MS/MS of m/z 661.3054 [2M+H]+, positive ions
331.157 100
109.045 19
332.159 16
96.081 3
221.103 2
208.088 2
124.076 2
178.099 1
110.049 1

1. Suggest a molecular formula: C17H19FN4O2
2. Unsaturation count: 10
3. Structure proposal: O=C(Cc1noc(C23CCC2CNC3)n1)NCc1ccccc1F
4. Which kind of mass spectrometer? Bruker timsTOF Pro 2
5. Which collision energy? 20/40/60 eV combined
6. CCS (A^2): 250.9
